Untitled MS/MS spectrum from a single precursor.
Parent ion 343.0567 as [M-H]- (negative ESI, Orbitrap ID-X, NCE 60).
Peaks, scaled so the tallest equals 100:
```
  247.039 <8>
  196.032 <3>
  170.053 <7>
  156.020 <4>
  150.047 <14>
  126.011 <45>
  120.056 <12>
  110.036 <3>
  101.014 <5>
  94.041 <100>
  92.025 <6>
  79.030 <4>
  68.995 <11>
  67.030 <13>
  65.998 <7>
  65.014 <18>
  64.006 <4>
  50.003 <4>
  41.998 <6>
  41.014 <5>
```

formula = C14H12ClF3N4O
smiles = Clc1ccc(NC(=O)c2cnn3c2NCCC3C(F)(F)F)cc1
